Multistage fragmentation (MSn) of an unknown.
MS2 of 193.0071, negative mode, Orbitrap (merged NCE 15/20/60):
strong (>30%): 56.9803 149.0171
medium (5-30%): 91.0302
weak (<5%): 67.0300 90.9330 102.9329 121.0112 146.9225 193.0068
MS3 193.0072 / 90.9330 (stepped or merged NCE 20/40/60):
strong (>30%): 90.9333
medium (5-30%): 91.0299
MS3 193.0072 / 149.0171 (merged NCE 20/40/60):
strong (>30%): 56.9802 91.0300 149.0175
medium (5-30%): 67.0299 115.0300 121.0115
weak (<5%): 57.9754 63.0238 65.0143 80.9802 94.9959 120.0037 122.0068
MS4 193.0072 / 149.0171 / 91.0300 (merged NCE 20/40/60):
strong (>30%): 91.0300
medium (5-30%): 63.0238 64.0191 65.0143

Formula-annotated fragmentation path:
C8H5N2O2S-, minus CO2 gives C7H5N2S-, minus C2H2S gives C5H3N2-
Question: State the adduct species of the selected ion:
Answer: [M-H]-
Question: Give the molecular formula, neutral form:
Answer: C8H6N2O2S
Question: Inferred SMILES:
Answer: O=C(O)c1ccc(-c2ccn[nH]2)s1
